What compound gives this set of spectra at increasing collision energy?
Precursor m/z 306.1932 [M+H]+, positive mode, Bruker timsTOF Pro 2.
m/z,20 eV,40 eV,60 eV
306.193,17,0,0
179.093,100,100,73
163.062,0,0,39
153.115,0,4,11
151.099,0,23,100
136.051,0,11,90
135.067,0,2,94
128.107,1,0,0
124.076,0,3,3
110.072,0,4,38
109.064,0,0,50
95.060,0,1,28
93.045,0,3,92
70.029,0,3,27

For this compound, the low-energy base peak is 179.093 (C8H11N4O+) and the high-energy base peak is 151.099 (C7H11N4+).
- Label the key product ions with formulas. 179.093 C8H11N4O+; 163.062 C7H7N4O+; 151.099 C7H11N4+; 136.051 C6H6N3O+; 135.067 C6H7N4+; 110.072 C5H8N3+; 109.064 C7H9O+; 95.060 C5H7N2+
- Which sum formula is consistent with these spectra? C15H23N5O2
- Structure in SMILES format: Cc1cc(NC(=O)N2CCOCC2C2CC2)c(N(C)C)nn1
